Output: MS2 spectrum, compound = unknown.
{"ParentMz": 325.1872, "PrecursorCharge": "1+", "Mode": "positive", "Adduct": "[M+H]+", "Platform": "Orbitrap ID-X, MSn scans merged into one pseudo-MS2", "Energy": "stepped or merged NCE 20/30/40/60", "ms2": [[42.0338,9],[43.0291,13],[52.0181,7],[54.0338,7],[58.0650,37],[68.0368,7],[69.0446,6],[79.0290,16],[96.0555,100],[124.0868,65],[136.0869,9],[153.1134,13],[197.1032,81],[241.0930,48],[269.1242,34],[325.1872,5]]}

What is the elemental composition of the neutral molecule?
C15H24N4O4
Annotation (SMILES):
CCOC(=O)n1nc(N)c2c1C(C)(C)N(C(=O)OC(C)(C)C)C2
